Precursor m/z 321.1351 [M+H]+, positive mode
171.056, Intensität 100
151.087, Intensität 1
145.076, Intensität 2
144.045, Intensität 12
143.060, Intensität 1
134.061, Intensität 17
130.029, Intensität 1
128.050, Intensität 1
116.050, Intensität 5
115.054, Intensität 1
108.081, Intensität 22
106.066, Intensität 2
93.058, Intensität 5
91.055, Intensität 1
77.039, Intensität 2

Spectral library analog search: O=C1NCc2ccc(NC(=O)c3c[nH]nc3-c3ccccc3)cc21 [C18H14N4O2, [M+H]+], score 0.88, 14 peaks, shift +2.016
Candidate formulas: C18H16N4O2 (+1.6 ppm), C7H19ClF2N8O2 (-2.9 ppm), C18H24OS2 (+3.0 ppm), C8H22FN4O6P (+5.4 ppm), C12H21ClN4O4 (+8.4 ppm); 54 CHNOPSFCl formulas within 10 ppm
What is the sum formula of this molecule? C18H16N4O2
Sum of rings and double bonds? 13
Enter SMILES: c1(NC(=O)c2c[nH]nc2-c2ccccc2)ccc(C(N)=O)c(C)c1
Instrument: Bruker timsTOF Pro 2
CE: 40 eV
Collision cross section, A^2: 181.4
